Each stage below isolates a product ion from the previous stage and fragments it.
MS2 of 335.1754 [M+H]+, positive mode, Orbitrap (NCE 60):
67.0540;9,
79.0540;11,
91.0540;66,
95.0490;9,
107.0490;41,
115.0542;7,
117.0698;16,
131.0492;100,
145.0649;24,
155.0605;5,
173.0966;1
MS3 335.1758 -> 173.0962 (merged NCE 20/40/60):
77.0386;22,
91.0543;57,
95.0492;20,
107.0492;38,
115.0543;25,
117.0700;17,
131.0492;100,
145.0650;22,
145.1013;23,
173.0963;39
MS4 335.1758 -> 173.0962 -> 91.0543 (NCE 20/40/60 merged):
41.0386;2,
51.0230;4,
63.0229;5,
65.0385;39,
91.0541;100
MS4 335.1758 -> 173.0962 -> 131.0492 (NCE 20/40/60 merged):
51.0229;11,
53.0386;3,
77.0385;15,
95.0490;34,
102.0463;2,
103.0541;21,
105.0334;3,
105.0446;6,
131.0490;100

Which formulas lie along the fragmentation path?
C21H23N2O2+ -(C9H10N2O)-> C12H13O+ -(C5H6O)-> C7H7+
C21H23N2O2+ -(C9H10N2O)-> C12H13O+ -(C3H6)-> C9H7O+
Formula	C21H22N2O2
Smiles	N#Cc1ccc(OCCNC2CC3(CCC3)Oc3ccccc32)cc1
